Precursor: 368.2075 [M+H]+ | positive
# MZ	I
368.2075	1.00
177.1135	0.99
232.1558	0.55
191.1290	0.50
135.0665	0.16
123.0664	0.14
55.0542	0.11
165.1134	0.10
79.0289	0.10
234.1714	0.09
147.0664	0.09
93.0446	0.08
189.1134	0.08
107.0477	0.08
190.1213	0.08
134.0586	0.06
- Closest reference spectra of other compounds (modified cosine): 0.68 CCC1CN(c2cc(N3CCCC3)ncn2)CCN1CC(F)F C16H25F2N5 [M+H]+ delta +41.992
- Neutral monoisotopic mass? 367.2008
- Which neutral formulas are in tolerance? C20H25N5O2 (-1.6 ppm), C19H29NO6 (+2.0 ppm), C15H28F3N5S (-4.2 ppm), C17H26FN5O3 (-4.8 ppm); 19 CHNOPSFCl formulas within 5 ppm
- Which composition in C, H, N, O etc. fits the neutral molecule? C20H25N5O2
- Top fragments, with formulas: 232.1558 C12H18N5+, 191.1290 C10H15N4+, 177.1135 C9H13N4+
- Can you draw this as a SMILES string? CCC1CN2C=NC(N3CCN(C(=O)COc4ccccc4)CC3)=CC2=N1
- State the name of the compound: 1-(4-{2-ETHYL-2H,3H-IMIDAZO[1,2-C]PYRIMIDIN-7-YL}PIPERAZIN-1-YL)-2-PHENOXYETHAN-1-ONE
- Instrument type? Orbitrap ID-X, MSn scans merged into one pseudo-MS2
- Which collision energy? NCE 20/40/45/60 merged
